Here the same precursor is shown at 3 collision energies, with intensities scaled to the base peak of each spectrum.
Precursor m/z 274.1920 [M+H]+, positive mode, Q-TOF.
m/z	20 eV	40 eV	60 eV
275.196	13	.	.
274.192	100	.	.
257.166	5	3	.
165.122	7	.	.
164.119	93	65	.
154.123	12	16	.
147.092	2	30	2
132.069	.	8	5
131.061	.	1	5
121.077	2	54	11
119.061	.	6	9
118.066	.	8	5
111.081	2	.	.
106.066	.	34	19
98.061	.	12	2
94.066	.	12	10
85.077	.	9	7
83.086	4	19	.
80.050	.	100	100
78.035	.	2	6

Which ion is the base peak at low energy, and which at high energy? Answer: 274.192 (C16H24N3O+) and 80.050 (C5H6N+), respectively.
Q: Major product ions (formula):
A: 164.119 C9H14N3+, 154.123 C9H16NO+, 147.092 C9H11N2+, 121.077 C7H9N2+, 106.066 C7H8N+, 98.061 C5H8NO+, 94.066 C6H8N+, 83.086 C6H11+
Q: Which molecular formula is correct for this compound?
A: C16H23N3O
Q: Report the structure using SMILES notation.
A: C1C(C(=O)N2CCNC(c3cccnc3)C2)CC1(C)C
